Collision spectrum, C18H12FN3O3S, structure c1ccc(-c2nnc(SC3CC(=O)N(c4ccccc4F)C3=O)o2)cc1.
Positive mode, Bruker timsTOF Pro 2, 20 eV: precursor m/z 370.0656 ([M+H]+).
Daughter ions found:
major: [179.0280 / 192.0459]
moderate: [136.0220 / 145.0400 / 370.0668]
Ion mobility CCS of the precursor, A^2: 185.8
